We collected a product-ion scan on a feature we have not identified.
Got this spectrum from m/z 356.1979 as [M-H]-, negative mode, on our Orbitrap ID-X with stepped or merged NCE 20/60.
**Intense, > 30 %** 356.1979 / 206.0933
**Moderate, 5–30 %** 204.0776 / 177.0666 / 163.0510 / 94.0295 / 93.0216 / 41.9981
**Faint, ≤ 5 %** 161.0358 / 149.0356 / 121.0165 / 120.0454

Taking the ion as [M-H]-, the neutral mass is 356.1979 + 1.0073 = 357.2052 Da.
Considering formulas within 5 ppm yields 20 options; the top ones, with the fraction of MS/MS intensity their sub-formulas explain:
C20H27N3O3 -0.2 ppm, 100%
C15H28ClN7O +2.2 ppm, 100%
C14H28N7O2P +2.7 ppm, 100%
C17H28FN3O4 -3.4 ppm, 85%
C13H24FN9O2 +4.1 ppm, 100%
Result: C20H27N3O3 (-0.2 ppm, RDBE 9). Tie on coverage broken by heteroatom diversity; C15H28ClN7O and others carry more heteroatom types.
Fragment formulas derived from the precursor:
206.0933 C10H12N3O2-, loss of C10H14O
204.0776 C10H10N3O2-, loss of C10H16O
177.0666 C9H9N2O2-, loss of C11H17NO
163.0510 C8H7N2O2-, loss of C12H19NO
149.0356 C7H5N2O2-, loss of C13H21NO
120.0454 C7H6NO-, loss of C13H20N2O2
94.0295 C5H4NO-, loss of C15H22N2O2
93.0216 C5H3NO-, loss of C15H23N2O2
41.9981 CNO-, loss of C19H26N2O2; cyanate
Likely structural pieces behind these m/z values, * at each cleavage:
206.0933 *N1CCN(C(=O)c2ccc(=O)[nH]c2)CC1
204.0776 *N1CCN(C(=O)c2ccc(=O)[nH]c2)CC1
94.0295 *c1ccc(=O)[nH]c1
93.0216 *c1ccc(=O)[nH]c1
The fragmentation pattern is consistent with C1CN(C(=O)C2CC2C2CCCCC2)CCN1C(=O)c1ccc(=O)[nH]c1, formula C20H27N3O3.
